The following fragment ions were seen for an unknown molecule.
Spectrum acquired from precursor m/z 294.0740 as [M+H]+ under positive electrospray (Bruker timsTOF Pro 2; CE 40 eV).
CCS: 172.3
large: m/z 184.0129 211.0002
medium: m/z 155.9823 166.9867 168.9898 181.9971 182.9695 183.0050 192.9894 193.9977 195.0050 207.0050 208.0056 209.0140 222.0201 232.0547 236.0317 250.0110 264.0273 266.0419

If [M+H]+ is correct, the neutral compound is 294.0740 - 1.0073 = 293.0667 Da.
Exam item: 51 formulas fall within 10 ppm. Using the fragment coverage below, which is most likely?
C13H15N3OS2 +3.6 ppm, 94%
C12H17ClFNO2S +5.0 ppm, 91%
C11H17FNO3PS +5.6 ppm, 86%
Fragment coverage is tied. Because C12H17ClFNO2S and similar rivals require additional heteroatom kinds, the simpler C13H15N3OS2 is chosen (+3.6 ppm; RDBE 8).
MS2 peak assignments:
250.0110 C10H8N3OS2+, loss of C3H8
236.0317 C10H10N3S2+, loss of C3H6O
211.0002 C8H7N2OS2+, loss of C5H9N
193.9977 C8H6N2S2+, loss of C5H10NO
184.0129 C7H8N2S2+, loss of C6H8NO
183.0050 C7H7N2S2+, loss of C6H9NO
182.9695 C6H3N2OS2+, loss of C7H13N
168.9898 C6H5N2S2+, loss of C7H11NO
155.9823 C5H4N2S2+, loss of C8H12NO
Pieces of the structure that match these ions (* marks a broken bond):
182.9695 *NC(=O)c1cc2sc(*)nc2s1
The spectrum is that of 2-(diethylamino)-N-(prop-2-yn-1-yl)thieno[2,3-d][1,3]thiazole-5-carboxamide, C13H15N3OS2, SMILES C#CCNC(=O)c1cc2sc(N(CC)CC)nc2s1.
